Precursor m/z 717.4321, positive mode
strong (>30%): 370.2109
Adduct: [2M+Na]+
Formula: C19H29N3O3
Precursor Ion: C38H58N6NaO6+
Fragments: 370.2109 C19H29N3NaO3+
Instrument: Bruker timsTOF Pro 2
Collision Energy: 40 eV
Ccs: 267.9
